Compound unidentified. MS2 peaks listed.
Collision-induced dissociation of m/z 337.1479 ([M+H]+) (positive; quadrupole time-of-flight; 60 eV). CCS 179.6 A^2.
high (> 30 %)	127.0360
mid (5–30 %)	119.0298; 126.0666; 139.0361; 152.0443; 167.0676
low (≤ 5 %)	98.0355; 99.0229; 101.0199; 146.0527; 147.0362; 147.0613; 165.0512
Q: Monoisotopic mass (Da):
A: 336.1398
Q: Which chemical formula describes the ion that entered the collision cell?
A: C16H19F2N4O2+
Q: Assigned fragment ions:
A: 167.0676 C10H9F2+, 152.0443 C6H6N3O2+, 139.0361 C8H5F2+, 127.0360 C7H5F2+, 126.0666 C5H8N3O+
Q: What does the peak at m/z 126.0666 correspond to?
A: C5H8N3O+
Q: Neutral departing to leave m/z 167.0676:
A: C6H10N4O2
Q: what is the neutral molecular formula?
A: C16H18F2N4O2
Q: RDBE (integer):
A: 9
Q: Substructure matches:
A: amide; benzene ring; aryl fluoride
Q: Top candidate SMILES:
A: Fc1ccc(C2(C(=O)NCCCc3nc(=O)[nH][nH]3)CCC2)c(F)c1
